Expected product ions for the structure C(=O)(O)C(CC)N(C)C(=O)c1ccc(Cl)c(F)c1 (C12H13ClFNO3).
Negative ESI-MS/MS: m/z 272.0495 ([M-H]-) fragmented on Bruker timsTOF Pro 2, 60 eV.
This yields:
{"mass": [108.984, 114.036, 116.051, 128.991, 129.022, 143.039, 164.998, 172.075, 193.030],
 "intensity": [100, 3, 5, 17, 4, 7, 3, 2, 5],
 "ion": ["C6H2Cl-", "", "", "C6H3ClF-", "C8H3NO-", "", "", "C11H10NO-", "C10H6FO3-"]}
CCS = 221.8
